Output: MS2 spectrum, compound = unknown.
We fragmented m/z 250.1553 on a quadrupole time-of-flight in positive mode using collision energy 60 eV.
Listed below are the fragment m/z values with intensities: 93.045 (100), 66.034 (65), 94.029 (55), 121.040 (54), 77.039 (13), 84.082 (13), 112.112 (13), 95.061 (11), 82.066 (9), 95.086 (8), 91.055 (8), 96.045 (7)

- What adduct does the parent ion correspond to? [M+H]+
- Enter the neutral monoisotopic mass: 249.1477
- Precursor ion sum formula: C13H20N3O2+
- Determine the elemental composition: C13H19N3O2
- Sum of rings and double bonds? 6
- Which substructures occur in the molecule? amide; alcohol; pyrrolidine; pyrimidine
- Connectivity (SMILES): CCC1(CO)CCCN1C(=O)c1cncnc1C
- Identify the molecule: [2-ethyl-1-(4-methylpyrimidine-5-carbonyl)pyrrolidin-2-yl]methanol
